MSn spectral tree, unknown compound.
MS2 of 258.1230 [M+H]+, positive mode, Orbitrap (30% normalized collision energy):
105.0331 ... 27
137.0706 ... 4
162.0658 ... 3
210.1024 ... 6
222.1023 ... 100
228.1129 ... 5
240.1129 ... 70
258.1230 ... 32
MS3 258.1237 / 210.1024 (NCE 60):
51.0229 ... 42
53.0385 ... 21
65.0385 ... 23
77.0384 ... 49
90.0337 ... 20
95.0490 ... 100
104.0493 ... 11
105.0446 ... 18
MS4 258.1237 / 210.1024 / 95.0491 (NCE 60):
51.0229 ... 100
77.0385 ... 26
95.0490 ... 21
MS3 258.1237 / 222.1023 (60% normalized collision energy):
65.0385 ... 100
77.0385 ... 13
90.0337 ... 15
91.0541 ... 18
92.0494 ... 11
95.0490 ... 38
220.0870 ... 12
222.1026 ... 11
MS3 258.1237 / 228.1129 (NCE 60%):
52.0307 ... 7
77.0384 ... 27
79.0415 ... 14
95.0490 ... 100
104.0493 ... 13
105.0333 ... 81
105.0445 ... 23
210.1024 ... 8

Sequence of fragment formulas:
C14H16N3O2+, minus CH4O2 gives C13H12N3+
C14H16N3O2+, minus H4O2 gives C14H12N3+
C14H16N3O2+, minus CH2O gives C13H14N3O+
- Deduce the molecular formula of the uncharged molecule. C14H15N3O2
- Predicted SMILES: N(C(=O)c1ccccc1)c1cc(C2CCCO2)n[nH]1
